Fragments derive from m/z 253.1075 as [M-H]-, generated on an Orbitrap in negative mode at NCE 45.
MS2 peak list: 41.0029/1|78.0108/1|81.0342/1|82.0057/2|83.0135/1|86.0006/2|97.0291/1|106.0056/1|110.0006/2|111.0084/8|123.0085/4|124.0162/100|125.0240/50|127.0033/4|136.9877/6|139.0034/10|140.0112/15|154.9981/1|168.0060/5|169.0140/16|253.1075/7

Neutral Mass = 254.1154
Fragments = 169.0140 C7H5O5-, 168.0060 C7H4O5-, 140.0112 C6H4O4-, 139.0034 C6H3O4-, 125.0240 C6H5O3-, 124.0162 C6H4O3-, 123.0085 C6H3O3-
Diagnostic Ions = 169.0140 = gallate
Formula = C13H18O5
Rdbe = 5
Groups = ester; phenol; benzene ring
Smiles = CCCCCCOC(=O)c1cc(O)c(O)c(O)c1
Name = Hexyl gallate
